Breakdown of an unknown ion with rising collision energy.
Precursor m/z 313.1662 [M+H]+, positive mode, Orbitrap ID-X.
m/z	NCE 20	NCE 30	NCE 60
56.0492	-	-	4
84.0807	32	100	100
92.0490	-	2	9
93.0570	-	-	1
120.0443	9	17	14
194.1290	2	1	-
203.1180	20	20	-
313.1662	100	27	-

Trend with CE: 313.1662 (C17H21N4O2+) dominant early, 84.0807 (C5H10N+) dominant late.
fragments	203.1180 C12H15N2O+, 120.0443 C7H6NO+, 84.0807 C5H10N+
formula	C17H20N4O2
smiles	C(=O)(Cc1cccnc1)N1CCCCC1c1nc(C2CC2)no1
name	1-[2-(3-CYCLOPROPYL-1,2,4-OXADIAZOL-5-YL)PIPERIDIN-1-YL]-2-(PYRIDIN-3-YL)ETHAN-1-ONE
